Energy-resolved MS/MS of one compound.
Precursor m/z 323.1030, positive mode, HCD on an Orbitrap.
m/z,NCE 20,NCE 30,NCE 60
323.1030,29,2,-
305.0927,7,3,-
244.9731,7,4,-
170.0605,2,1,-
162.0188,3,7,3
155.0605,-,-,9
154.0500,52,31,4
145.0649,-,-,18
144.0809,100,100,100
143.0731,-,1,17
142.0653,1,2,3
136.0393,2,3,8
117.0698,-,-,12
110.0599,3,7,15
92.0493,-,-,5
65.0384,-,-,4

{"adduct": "[M+H]+", "fragments": "154.0500 C7H8NO3+, 144.0809 C10H10N+, 143.0731 C10H9N+, 110.0599 C6H8NO+", "formula": "C18H14N2O4", "smiles": "c1cccc2ccc(NC(=O)Nc3cc(O)cc(C(=O)O)c3)cc12", "name": "FzM1.8"}
